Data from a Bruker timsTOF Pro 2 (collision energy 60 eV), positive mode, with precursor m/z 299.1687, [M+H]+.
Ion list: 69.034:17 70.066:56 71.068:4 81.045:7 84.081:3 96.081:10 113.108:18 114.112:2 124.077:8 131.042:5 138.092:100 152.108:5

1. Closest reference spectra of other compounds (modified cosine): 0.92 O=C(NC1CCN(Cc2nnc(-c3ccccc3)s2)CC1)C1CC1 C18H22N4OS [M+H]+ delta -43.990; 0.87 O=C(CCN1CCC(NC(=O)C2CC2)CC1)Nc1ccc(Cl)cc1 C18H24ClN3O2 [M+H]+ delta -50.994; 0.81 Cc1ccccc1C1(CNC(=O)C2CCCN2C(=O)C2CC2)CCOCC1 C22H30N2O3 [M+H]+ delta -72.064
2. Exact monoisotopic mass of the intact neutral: 298.1605
3. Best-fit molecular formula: C14H20F2N4O
4. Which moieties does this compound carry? amide, tertiary amine, piperidine, imidazole
5. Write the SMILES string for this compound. O=C(NC1CCN(Cc2nccn2C(F)F)CC1)C1CC1
